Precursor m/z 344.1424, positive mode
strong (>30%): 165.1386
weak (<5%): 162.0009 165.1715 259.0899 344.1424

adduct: [M+H]+
neutral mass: 343.1354
formula: C18H21N3O2S
precursor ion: C18H22N3O2S+
fragments: 165.1386 C10H17N2+; 162.0009 C8H4NOS+
smiles: s1cnc2cc(C(=O)N3CCCCC3CN3CCCC3=O)ccc12
instrument: Orbitrap ID-X
collision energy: 20% (normalized)
